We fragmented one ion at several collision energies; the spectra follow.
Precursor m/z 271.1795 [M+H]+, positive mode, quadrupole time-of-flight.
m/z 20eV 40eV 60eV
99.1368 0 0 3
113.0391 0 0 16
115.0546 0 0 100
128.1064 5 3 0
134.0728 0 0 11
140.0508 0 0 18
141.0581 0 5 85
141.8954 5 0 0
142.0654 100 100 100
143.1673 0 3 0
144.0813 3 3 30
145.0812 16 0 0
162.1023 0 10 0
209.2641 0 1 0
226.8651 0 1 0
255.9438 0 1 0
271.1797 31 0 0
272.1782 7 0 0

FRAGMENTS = 144.0813 C10H10N+, 142.0654 C10H8N+, 141.0581 C10H7N+, 140.0508 C10H6N+, 113.0391 C9H5+
FORMULA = C17H22N2O
SMILES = CC1CCN(Cc2cccc3ncccc23)C(CO)C1
